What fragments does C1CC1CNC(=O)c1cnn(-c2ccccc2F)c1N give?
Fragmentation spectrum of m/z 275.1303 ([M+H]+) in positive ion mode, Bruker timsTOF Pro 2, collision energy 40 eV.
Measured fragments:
strong (>30%): 134.0407 137.0517 149.0515 161.0520 [C9H6FN2+] 162.0358 176.0630 [C9H7FN3+] 204.0576 [C10H7FN3O+]
medium (5-30%): 122.0405 124.0562 151.0665 152.0627 156.0565 177.0471 178.0783 [C9H9FN3+] 187.0313 [C10H4FN2O+] 203.0737 [C10H8FN4+]
